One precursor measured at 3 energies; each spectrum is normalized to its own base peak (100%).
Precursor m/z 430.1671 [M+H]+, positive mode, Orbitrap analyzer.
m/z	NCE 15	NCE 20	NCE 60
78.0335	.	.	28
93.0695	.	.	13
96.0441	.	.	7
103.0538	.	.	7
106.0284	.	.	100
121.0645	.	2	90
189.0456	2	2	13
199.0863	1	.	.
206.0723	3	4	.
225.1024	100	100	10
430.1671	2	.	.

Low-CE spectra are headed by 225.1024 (C14H13N2O+); high-CE spectra are headed by 106.0284 (C6H4NO+).
Which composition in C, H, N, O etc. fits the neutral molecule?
C24H20FN5O2
SMILES:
CC(NC(=O)c1cn[nH]c1-c1ccccc1F)c1ccc(NC(=O)c2ccncc2)cc1
